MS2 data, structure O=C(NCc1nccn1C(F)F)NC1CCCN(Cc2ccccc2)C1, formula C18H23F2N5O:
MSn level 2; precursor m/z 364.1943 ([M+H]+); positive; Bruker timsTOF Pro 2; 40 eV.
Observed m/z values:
81.045 4
84.081 2
91.055 100
119.042 3
125.071 3
131.042 81
148.068 10
174.048 16
174.128 33
217.134 35
CCS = 185.0
